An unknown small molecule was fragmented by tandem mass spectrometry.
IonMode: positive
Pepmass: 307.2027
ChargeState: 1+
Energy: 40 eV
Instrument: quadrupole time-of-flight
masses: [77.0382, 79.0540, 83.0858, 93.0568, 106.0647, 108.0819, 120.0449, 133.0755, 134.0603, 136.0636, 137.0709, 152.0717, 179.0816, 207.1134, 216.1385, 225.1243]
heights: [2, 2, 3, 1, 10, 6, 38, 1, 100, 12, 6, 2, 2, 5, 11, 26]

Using [M+H]+, the arithmetic 307.2027 - 1.0073 gives 306.1954 Da for M.
Note: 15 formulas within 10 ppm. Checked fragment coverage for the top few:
C17H26N2O3 +3.5 ppm, 100%
C15H23FN6 -4.6 ppm, 80%
C11H27N6O2P +6.9 ppm, 27%
C10H23FN8O2 +8.6 ppm, 29%
C15H23FN6 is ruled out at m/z 207.1134, a fragment that C17H26N2O3 explains as C11H15N2O2+.
Fragment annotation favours C17H26N2O3, with a +3.5 ppm error and RDBE of 6.
Peak-by-peak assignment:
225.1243 C11H17N2O3+, loss of C6H10
216.1385 C14H18NO+, loss of C3H9NO2
134.0603 C8H8NO+, loss of C9H19NO2
120.0449 C7H6NO+, loss of C10H21NO2
106.0647 C7H8N+, loss of C10H19NO3
Portions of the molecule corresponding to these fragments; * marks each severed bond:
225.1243 *N(C)c1ccc(C(=O)NC(CO)CO)cc1
216.1385 *C(=O)c1ccc(N(C)C2CCCCC2)cc1
134.0603 *C(=O)c1ccc(N(*)C)cc1
120.0449 *NC(=O)c1ccc(*)cc1
Note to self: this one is CN(c1ccc(C(=O)NC(CO)CO)cc1)C1CCCCC1, C17H26N2O3.
